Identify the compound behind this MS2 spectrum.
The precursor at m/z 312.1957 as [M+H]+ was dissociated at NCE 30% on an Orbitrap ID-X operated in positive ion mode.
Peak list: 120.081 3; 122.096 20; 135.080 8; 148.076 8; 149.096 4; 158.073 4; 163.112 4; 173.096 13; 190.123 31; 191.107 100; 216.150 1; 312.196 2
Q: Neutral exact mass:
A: 311.1885
Q: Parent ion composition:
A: C20H26NO2+
Q: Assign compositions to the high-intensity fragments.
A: 191.107 C12H15O2+; 190.123 C12H16NO+; 173.096 C12H13O+; 135.080 C9H11O+; 122.096 C8H12N+
Q: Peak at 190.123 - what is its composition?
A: C12H16NO+
Q: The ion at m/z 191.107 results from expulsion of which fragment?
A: C8H11N
Q: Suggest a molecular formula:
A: C20H25NO2
Q: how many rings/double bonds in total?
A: 9
Q: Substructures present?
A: amide; methoxy; benzene ring
Q: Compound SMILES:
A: c1cc(OC)c(C)cc1CCCC(=O)Nc1cc(C)ccc1C
